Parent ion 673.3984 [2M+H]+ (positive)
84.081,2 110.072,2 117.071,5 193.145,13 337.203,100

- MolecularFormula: C20H24N4O
- Fingerprint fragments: 84.081 = tetrahydropyridinium (piperidine type)
- SMILES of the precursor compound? c1ccc2c(c1)CCC2C(=O)N1CCC(Nc2ccc(C)nn2)CC1
- Instrument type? Bruker timsTOF Pro 2
- Which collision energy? 20/40/60 eV combined
- Collision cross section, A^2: 251.6
